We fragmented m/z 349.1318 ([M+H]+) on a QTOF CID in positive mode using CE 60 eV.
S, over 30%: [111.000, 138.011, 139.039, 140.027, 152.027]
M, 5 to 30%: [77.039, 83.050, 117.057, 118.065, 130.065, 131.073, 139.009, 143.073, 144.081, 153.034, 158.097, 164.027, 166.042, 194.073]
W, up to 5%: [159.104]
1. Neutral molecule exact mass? 348.1241
2. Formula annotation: C18H21ClN2O3
3. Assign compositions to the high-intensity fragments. 139.039 C7H7O3+; 138.011 C7H5ClN+; 111.000 C6H4Cl+
4. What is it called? N-[1-(2-chlorophenyl)piperidin-3-yl]-5-(hydroxymethyl)-3-methylfuran-2-carboxamide
5. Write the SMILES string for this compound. Cc1cc(CO)oc1C(=O)NC1CCCN(c2ccccc2Cl)C1
